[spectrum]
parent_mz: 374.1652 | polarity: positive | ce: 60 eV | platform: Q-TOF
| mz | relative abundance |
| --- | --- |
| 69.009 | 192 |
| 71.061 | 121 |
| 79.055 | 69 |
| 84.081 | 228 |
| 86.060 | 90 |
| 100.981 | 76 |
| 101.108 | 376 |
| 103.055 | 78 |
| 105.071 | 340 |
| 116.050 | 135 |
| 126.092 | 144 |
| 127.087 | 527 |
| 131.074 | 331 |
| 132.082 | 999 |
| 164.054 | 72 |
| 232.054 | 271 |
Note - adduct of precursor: [M+H]+
Composition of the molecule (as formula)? C18H23N5O2S
Tentative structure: CC(=O)N1CCN(C(=O)Nc2nnc(-c3cc(C)cc(C)c3)s2)C(C)C1
